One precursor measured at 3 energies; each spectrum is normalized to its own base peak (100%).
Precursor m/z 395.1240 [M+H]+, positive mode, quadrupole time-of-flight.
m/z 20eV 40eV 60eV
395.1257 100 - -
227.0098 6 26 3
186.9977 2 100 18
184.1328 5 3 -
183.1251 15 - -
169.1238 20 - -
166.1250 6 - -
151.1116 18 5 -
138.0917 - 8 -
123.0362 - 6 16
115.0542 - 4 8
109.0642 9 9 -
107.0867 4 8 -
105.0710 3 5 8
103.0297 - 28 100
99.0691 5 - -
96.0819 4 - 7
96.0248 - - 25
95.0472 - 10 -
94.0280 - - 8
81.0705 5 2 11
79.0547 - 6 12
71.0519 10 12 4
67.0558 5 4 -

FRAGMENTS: 227.0098 C6H6F3N2O2S+; 186.9977 C6H4FN2O2S+; 183.1251 C10H17NO2+; 169.1238 C10H17O2+; 151.1116 C10H15O+; 81.0705 C6H9+; 79.0547 C6H7+
FORMULA: C16H21F3N2O4S
SMILES: O=S(=O)(NC(C1CCCO1)C1(CO)CCC1)c1cccnc1C(F)(F)F
